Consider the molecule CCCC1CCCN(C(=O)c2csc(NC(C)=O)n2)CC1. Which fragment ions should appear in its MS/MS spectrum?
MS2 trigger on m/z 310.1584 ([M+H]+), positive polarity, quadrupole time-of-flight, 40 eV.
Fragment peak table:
126.996	100
169.008	65
268.149	10
99.001	5
140.144	4
142.160	3
